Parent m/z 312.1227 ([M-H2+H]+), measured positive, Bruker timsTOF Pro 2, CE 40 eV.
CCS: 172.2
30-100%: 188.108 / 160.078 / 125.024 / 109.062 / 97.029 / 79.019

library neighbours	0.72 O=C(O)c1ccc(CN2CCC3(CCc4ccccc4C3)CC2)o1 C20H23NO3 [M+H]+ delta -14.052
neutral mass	313.1314
candidate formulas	C18H19NO4 (-1.1 ppm), C9H21FN5O4P (-1.4 ppm), C12H24ClNO6 (+5.9 ppm), C10H20FN3O7 (+8.1 ppm), C11H19ClF3N5 (+9.5 ppm); 37 CHNOPSFCl formulas within 10 ppm
formula	C18H19NO4
precursor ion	C18H18NO4+
groups	carboxylic acid, methoxy, tertiary amine, benzene ring, furan
smiles	c1c(OC)ccc2c1C1(CC1)CN(Cc1ccc(C(=O)O)o1)C2
